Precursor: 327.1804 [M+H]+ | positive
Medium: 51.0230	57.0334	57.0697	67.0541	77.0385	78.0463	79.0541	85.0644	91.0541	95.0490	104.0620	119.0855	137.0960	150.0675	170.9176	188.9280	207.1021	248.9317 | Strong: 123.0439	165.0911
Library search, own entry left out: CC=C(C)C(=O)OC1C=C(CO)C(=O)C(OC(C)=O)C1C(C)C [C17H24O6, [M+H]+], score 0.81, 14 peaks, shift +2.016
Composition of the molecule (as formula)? C17H26O6
Fingerprint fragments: 57.0697 = butyl cation
Into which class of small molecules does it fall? Prenol lipids / Monoterpenoids
Name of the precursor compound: [5-acetyloxy-3-(hydroxymethyl)-2-oxo-6-propan-2-ylcyclohex-3-en-1-yl] 3-methylbutanoate
Molecular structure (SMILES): CC(=O)OC1C=C(CO)C(=O)C(OC(=O)CC(C)C)C1C(C)C
MS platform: Orbitrap ID-X, MSn scans merged into one pseudo-MS2
CE: NCE 20/30/40/60 merged
